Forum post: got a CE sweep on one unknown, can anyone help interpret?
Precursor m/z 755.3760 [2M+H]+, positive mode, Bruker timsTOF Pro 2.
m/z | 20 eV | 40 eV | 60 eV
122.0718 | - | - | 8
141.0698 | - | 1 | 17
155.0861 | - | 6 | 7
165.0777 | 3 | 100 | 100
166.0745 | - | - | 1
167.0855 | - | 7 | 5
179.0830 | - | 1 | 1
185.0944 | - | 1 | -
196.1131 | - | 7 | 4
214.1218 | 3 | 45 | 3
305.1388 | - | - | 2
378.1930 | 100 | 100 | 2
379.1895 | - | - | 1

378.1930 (C21H24N5O2+) is most intense at low collision energy but is overtaken by 165.0777 (C7H9N4O+) at high collision energy.
Fragment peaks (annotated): 378.1930 C21H24N5O2+, 214.1218 C14H16NO+, 165.0777 C7H9N4O+, 141.0698 C11H9+
Proposed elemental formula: C21H23N5O2
Give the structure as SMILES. N(Cc1nnc2n1CCC2)C(=O)N1CC(OCc2cccc3ccccc23)C1
